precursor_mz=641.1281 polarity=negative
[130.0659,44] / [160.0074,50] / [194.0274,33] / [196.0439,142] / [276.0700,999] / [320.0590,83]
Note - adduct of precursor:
[2M-H]-
Write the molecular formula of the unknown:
C15H15NO5S
Which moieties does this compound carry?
carboxylic acid, sulfonamide, benzene ring, furan
Top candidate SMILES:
Cc1oc(C(=O)O)cc1S(=O)(=O)NC1CCc2ccccc21
MS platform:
Bruker timsTOF Pro 2
Energy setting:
40 eV
Collision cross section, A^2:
250.0
